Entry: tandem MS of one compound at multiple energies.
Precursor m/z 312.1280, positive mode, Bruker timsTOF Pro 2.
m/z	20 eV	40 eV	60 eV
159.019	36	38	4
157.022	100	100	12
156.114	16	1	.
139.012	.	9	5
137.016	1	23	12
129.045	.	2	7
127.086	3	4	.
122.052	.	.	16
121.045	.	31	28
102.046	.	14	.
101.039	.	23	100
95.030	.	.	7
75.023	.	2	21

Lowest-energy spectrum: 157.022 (C8H7ClF+) on top. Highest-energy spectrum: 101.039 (C8H5+) on top.
Determine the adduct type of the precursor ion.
[M+H]+
Q: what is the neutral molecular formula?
C15H19ClFN3O
Compound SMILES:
CC(NCc1nc(C(C)(C)C)no1)c1ccc(F)cc1Cl
